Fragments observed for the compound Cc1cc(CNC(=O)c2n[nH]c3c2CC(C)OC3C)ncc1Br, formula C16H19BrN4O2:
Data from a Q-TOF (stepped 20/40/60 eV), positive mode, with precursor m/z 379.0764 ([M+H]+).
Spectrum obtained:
large, > 30 %: m/z 135.056, 179.082, 183.976, 379.077
medium, 5–30 %: m/z 201.003, 361.067
small, ≤ 5 %: m/z 77.040, 104.050, 105.058, 156.965
